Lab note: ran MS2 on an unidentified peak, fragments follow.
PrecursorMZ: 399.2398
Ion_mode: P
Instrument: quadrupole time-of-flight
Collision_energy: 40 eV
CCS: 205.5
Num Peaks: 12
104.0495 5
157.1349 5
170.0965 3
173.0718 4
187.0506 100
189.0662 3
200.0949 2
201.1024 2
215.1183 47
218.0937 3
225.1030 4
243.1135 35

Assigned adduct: [M+H]+. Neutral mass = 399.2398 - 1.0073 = 398.2325 Da.
Mass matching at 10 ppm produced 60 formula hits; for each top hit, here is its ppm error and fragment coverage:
C15H30N10OS +0.1 ppm, 98%
C17H33F3N4OS -0.5 ppm, 68%
C22H30N4O3 +1.8 ppm, 100%
C17H31ClN8O +4.0 ppm, 71%
Top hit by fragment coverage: C22H30N4O3 [+1.8 ppm, RDBE 10]
Fragment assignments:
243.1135 C14H15N2O2+, loss of C8H16N2O
215.1183 C13H15N2O+, loss of C9H16N2O2
187.0506 C10H7N2O2+, loss of C12H24N2O
173.0718 C10H9N2O+, loss of C12H22N2O2
157.1349 C8H17N2O+, loss of C14H14N2O2
Pieces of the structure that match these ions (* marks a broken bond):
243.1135 *C(=O)c1nn(-c2ccccc2)cc1OCC(C)C
215.1183 *c1nn(-c2ccccc2)cc1OCC(C)C
187.0506 *Oc1cn(-c2ccccc2)nc1C(*)=O
173.0718 *COc1cn(-c2ccccc2)nc1*
Hence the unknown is CC(=O)N(C)C1CCN(C(=O)c2nn(-c3ccccc3)cc2OCC(C)C)CC1, corresponding to C22H30N4O3.
